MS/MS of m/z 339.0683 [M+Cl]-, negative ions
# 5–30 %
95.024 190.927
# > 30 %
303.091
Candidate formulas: C13H18ClFN2O3 (-0.3 ppm), C14H16N4O2S (-1.6 ppm), C8H15F3N4O5 (-1.8 ppm), C11H22F2O3S2 (+3.5 ppm); 24 CHNOPSFCl formulas within 5 ppm. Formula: C14H16N4O2S. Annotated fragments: 303.091 C14H15N4O2S-; 95.024 C4H3N2O-. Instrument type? Orbitrap ID-X. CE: NCE 15%.
